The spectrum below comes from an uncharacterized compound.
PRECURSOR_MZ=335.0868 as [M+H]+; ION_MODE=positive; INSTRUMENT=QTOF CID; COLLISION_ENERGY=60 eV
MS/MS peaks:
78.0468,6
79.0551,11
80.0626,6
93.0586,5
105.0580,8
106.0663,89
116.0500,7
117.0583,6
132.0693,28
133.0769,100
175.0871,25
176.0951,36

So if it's [M+H]+, the molecule itself is 335.0868 - 1.0073 = 334.0795 Da.
Of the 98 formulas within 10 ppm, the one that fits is C16H15FN2O3S (+2.3 ppm, RDBE 10).
Fragment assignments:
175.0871 C10H11N2O+, loss of C6H5FO2S
116.0500 C8H6N+, loss of C8H10FNO3S
78.0468 C6H6+, loss of C10H10FN2O3S
Interpreted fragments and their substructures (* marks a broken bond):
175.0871 *Nc1ccc2c(c1)CN(C(C)=O)C2
116.0500 *c1ccc2c(c1)CN(*)C2
78.0468 *c1ccc(*)cc1
Pretty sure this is N-(2-acetyl-2,3-dihydro-1H-isoindol-5-yl)-4-fluorobenzene-1-sulfonamide, C16H15FN2O3S, SMILES c12ccc(NS(=O)(=O)c3ccc(F)cc3)cc1CN(C(C)=O)C2.
